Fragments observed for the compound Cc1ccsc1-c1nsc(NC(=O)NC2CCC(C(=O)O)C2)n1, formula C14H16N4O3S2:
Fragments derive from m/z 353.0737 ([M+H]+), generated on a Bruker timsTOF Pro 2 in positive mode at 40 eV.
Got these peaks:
75.0017[6]
112.0220[3]
112.0764[3]
123.0143[9]
124.0221[9]
139.0330[3]
155.9943[30]
180.9894[3]
198.0162[100]
223.9956[17]
